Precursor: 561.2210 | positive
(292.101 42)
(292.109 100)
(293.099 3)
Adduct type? [2M+Na]+. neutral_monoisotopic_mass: 269.1164. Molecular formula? C15H15N3O2. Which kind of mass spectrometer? Bruker timsTOF Pro 2. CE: stepped 20/40/60 eV. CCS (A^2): 235.9.
